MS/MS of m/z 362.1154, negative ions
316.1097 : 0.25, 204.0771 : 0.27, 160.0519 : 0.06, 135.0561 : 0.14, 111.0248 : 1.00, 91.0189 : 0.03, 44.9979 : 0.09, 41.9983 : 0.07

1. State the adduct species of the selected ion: [M+HCOO]-
2. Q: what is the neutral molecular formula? C16H16FN3O3
3. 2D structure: NC(=O)c1cccc(NC(=O)NCCOc2ccc(F)cc2)c1
4. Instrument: Orbitrap ID-X
5. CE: merged NCE 15/20/60
